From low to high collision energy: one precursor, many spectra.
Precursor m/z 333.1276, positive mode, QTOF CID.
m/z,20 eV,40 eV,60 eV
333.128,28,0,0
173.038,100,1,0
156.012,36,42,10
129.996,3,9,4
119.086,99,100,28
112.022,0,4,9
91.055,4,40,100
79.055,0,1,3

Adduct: [M+H]+
Fragments: 156.012 C6H6NO2S+; 119.086 C9H11+
Formula: C17H20N2O3S
Name: 2-[1-(3-methyl-3-phenylbutanamido)ethyl]-1,3-thiazole-5-carboxylic acid
Smiles: CC(NC(=O)CC(C)(C)c1ccccc1)c1ncc(C(=O)O)s1
